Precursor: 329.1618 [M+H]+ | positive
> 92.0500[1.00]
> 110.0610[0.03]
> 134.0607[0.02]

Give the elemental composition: C17H20N4O3
Determine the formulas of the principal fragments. 92.0500 C6H6N+
Groups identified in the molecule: amide, pyridine, morpholine
Inferred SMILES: Cc1cccnc1C(=O)N1CCOC(C)C1c1nc(C2CC2)no1
Identity: (2R,3S)-3-(3-cyclopropyl-1,2,4-oxadiazol-5-yl)-2-methyl-4-(3-methylpyridine-2-carbonyl)morpholine
Instrument: Bruker timsTOF Pro 2
CE: 60 eV
Collision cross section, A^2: 174.5
